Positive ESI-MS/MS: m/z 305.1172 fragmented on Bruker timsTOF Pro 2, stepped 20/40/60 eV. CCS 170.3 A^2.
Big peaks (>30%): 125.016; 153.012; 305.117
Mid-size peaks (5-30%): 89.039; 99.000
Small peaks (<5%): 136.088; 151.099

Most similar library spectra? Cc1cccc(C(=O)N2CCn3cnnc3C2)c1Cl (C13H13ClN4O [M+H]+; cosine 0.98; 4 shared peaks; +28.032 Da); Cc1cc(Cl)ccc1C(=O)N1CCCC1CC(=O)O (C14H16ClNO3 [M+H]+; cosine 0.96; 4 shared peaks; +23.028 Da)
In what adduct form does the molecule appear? [M+H]+
What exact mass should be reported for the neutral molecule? 304.1091
Give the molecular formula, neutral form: C15H17ClN4O
Annotated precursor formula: C15H18ClN4O+
Q: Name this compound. 1-(3-chloro-4-methylbenzoyl)-2-(1H-1,2,4-triazol-3-yl)piperidine
In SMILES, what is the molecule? Cc1ccc(C(=O)N2CCCCC2c2nc[nH]n2)cc1Cl
